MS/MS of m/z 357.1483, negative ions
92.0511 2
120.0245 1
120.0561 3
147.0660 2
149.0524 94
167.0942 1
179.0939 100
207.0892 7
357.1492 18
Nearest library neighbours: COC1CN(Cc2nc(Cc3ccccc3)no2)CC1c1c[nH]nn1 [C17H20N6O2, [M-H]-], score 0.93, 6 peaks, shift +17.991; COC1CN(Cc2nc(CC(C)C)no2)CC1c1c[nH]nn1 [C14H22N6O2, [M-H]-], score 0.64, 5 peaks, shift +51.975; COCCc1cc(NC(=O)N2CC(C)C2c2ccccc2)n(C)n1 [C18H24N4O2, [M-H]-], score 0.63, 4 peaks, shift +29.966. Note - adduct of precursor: [M-H]-. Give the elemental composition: C17H19FN6O2. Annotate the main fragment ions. 179.0939 C8H11N4O-, 149.0524 C8H6FN2-, 120.0561 C6H6N3-. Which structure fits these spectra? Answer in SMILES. c1(Cc2noc(CN3CC(OC)C(c4c[nH]nn4)C3)n2)cccc(F)c1. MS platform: Bruker timsTOF Pro 2. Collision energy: 20 eV. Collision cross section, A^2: 183.2.
